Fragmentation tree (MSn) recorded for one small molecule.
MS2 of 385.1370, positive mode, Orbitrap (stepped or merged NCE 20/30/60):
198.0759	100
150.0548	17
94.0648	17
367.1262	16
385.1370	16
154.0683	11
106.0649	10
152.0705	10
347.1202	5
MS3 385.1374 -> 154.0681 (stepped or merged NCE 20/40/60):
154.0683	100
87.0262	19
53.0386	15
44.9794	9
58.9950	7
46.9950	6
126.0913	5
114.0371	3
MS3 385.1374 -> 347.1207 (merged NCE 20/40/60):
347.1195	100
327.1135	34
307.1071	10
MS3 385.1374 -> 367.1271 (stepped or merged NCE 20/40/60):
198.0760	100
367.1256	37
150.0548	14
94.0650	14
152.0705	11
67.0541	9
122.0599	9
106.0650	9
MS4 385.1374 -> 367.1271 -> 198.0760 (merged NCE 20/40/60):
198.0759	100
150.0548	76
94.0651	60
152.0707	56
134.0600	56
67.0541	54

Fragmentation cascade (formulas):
C18H20F3N2O4+ -(FH3O)-> C18H17F2N2O3+
C18H20F3N2O4+ -(H2O)-> C18H18F3N2O3+
Question: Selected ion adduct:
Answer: [M+H]+
Question: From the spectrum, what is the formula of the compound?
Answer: C18H19F3N2O4
Question: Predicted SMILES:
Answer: O=C(NCC(O)(c1ccccc1)C(F)(F)F)c1coc(C2CCOCC2)n1
